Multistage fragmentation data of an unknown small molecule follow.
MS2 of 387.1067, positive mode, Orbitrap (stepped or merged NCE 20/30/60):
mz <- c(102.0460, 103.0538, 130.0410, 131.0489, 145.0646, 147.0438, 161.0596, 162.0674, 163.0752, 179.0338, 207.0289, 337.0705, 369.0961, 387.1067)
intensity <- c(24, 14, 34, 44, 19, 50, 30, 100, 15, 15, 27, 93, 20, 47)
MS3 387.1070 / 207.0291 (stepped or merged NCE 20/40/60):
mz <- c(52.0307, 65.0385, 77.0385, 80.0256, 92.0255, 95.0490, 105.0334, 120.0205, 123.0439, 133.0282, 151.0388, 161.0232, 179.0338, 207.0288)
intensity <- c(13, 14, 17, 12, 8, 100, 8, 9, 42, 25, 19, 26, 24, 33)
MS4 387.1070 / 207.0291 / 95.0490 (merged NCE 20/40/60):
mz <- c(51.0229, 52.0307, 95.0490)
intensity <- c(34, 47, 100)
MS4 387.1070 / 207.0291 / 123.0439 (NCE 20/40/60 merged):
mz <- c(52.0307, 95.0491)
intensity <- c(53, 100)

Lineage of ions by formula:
C20H19O8+, minus C10H12O3 gives C10H7O5+, minus C4O4 gives C6H7O+
C20H19O8+, minus C10H12O3 gives C10H7O5+, minus C3O3 gives C7H7O2+
Adduct: [M+H]+
Formula: C20H18O8
Class: Lignans, neolignans and related compounds > Coumarinolignans
Smiles: COc1cc(C2Oc3c(OC)cc4ccc(=O)oc4c3OC2CO)ccc1O
Name: Cleomiscosin A
Reported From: Hibiscus taiwanensis, Brucea javanica and 10 more
